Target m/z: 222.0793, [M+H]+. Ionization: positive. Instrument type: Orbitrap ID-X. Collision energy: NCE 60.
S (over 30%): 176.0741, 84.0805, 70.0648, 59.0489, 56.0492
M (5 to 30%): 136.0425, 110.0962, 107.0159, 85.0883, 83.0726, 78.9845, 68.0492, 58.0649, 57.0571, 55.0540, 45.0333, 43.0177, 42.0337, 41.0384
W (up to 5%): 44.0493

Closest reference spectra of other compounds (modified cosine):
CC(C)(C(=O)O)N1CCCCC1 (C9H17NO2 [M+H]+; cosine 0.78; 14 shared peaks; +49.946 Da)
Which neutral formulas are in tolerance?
C11H12ClN3 (+0.2 ppm), C8H15NO4S (-0.7 ppm), C9H8FN5O (+3.3 ppm), C8H13ClFN3O (-5.0 ppm); 6 CHNOPSFCl formulas within 5 ppm
Composition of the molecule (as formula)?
C8H15NO4S
Looking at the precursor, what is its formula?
C8H16NO4S+
Elucidated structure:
CC(C)(C(=O)O)N1CCS(=O)(=O)CC1
